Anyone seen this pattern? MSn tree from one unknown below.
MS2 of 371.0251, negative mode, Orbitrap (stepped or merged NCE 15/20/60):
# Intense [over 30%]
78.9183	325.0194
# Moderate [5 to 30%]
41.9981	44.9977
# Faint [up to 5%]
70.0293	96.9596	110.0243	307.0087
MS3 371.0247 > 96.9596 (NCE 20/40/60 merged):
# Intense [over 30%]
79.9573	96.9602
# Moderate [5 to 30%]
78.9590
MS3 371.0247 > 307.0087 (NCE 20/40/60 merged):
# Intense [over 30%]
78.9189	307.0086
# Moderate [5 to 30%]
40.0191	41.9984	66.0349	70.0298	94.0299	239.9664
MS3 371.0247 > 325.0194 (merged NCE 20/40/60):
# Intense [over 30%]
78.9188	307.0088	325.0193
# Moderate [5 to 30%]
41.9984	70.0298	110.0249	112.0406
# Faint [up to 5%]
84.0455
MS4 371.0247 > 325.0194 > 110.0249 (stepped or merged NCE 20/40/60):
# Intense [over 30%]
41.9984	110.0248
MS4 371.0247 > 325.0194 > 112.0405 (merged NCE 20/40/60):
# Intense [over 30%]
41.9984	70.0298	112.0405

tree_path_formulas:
C14H16BrN2O5- -(CH4O3)-> C13H12BrN2O2-
C14H16BrN2O5- -(CH2O2)-> C13H14BrN2O3- -(C8H10BrNO)-> C5H4NO2-
C14H16BrN2O5- -(CH2O2)-> C13H14BrN2O3- -(C8H8BrNO)-> C5H6NO2-
Q: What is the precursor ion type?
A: [M+HCOO]-
Q: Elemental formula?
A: C13H15BrN2O3
Q: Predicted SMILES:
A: COc1cc(Br)cc(CNC(=O)C2CC2C(N)=O)c1
